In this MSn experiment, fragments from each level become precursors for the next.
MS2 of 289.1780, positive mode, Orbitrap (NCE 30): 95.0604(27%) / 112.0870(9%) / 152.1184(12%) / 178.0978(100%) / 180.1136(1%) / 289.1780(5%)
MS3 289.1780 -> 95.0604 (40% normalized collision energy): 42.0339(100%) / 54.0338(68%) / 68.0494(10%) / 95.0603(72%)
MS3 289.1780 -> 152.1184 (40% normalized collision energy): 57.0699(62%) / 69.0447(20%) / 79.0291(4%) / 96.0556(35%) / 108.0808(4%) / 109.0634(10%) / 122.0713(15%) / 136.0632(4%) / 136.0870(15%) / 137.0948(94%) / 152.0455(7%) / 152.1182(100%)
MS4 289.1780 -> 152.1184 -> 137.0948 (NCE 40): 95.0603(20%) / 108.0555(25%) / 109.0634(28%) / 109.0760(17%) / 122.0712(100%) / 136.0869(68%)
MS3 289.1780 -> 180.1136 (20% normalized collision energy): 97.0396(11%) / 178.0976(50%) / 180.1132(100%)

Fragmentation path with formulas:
C14H21N6O+ -(C9H14N4O)-> C5H7N2+
C14H21N6O+ -(C6H7N3O)-> C8H14N3+ -(CH3)-> C7H11N3+
C14H21N6O+ -(C5H7N3)-> C9H14N3O+
What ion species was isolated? [M+H]+. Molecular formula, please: C14H20N6O. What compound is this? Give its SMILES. Cn1cc(CNC(=O)Nc2cnc(C(C)(C)C)nc2)cn1.
